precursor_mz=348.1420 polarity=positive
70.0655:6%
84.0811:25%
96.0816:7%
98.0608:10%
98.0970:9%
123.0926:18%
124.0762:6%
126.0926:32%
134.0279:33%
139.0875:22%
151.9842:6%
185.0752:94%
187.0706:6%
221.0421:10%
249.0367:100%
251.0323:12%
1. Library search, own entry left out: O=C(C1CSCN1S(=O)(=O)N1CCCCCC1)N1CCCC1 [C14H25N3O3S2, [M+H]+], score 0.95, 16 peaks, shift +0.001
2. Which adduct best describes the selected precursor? [M+H]+
3. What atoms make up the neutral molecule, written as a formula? C14H25N3O3S2
4. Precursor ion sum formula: C14H26N3O3S2+
5. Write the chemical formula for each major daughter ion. 249.0367 C8H13N2O3S2+; 185.0752 C8H13N2OS+; 139.0875 C7H11N2O+; 134.0279 C4H8NO2S+; 126.0926 C7H12NO+; 123.0926 C7H11N2+; 98.0608 C5H8NO+; 84.0811 C5H10N+
6. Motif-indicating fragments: 84.0811 = tetrahydropyridinium (piperidine type)
7. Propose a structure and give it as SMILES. CC1CCCCN1S(=O)(=O)N1CSCC1C(=O)N1CCCC1
8. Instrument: Bruker timsTOF Pro 2
9. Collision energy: 40 eV
10. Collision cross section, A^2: 173.0
